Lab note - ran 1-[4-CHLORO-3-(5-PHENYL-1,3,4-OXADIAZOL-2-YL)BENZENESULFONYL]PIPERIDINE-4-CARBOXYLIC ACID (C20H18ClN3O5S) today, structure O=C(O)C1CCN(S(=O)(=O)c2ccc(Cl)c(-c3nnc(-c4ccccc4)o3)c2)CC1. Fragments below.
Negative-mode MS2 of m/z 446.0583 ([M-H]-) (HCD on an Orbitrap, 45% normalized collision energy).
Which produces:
- dominant [30-100%]: 64.970 [HO2S-] / 273.043 / 283.030 / 318.994 [C14H8ClN2O3S-] / 334.005 [C14H9ClN3O3S-] / 402.068 [C19H17ClN3O3S-]
